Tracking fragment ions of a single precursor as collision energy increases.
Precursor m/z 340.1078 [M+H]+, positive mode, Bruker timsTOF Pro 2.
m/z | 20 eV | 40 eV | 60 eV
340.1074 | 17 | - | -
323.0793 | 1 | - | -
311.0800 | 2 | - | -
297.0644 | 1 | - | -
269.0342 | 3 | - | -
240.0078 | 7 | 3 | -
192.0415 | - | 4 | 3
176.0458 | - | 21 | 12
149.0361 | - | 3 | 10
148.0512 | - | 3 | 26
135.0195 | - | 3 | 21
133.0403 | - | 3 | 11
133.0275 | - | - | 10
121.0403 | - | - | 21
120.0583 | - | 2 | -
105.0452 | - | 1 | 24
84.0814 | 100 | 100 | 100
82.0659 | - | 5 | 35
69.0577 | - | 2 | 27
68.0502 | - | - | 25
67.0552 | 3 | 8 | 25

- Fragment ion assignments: 176.0458 C8H6N3O2+, 148.0512 C7H6N3O+, 84.0814 C5H10N+, 82.0659 C5H8N+, 69.0577 C4H7N+, 68.0502 C4H6N+, 67.0552 C5H7+
- what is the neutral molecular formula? C13H17N5O4S
- Structural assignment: Cn1c(=O)[nH]c(=O)c2cc(S(=O)(=O)NC(CN)C3CC3)cnc21
